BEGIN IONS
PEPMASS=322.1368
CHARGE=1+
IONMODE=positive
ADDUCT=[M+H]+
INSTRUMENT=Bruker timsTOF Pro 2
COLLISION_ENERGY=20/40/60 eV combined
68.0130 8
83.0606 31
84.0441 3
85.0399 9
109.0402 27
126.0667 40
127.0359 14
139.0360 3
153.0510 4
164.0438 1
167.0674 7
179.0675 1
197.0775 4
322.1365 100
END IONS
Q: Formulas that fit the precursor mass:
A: C16H17F2N3O2 (+2.0 ppm), C10H19N5O7 (+3.3 ppm), C9H22F3N5S2 (+8.3 ppm); 41 CHNOPSFCl formulas within 10 ppm
Q: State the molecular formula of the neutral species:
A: C16H17F2N3O2
Q: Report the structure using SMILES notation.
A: Cc1[nH]ncc1C(=O)NC1(c2ccc(F)cc2F)CCOCC1
